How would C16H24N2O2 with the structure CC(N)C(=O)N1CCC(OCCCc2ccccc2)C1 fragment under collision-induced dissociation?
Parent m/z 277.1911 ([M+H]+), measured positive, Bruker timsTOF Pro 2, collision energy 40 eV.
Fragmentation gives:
mz <- c(232.170, 206.154, 119.086, 96.082, 91.055, 70.066, 68.050)
intensity <- c(3, 31, 3, 2, 38, 100, 8)
ion <- c("C15H22NO+", "C13H20NO+", "C9H11+", "C6H10N+", "C7H7+", "C4H8N+", "C4H6N+")
